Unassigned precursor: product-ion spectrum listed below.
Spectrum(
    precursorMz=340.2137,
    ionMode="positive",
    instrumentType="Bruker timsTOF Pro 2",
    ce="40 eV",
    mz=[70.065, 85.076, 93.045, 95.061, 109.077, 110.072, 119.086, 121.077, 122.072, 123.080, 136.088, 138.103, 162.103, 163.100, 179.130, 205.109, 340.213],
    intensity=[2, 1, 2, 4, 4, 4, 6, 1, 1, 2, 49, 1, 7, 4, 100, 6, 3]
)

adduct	[M+H]+
precursor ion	C19H26N5O+
fragments	205.109 C10H13N4O+; 179.130 C9H15N4+; 162.103 C9H12N3+; 136.088 C7H10N3+; 119.086 C9H11+; 110.072 C5H8N3+; 109.077 C6H9N2+; 95.061 C5H7N2+
formula	C19H25N5O
rdbe	10
groups	aniline nitrogen, urea, benzene ring, piperazine, pyrimidine
smiles	Cc1ccc(CCNC(=O)N2CCN(c3ccnc(C)n3)CC2)cc1
name	N-[2-(4-methylphenyl)ethyl]-4-(2-methylpyrimidin-4-yl)piperazine-1-carboxamide
